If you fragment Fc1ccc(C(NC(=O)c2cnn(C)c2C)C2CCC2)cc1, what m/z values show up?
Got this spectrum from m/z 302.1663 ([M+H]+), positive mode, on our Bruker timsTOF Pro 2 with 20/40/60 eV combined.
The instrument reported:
82.029 41
83.029 58
97.077 53
109.045 999
123.056 97
140.082 133
163.092 263
302.168 469
CCS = 170.6
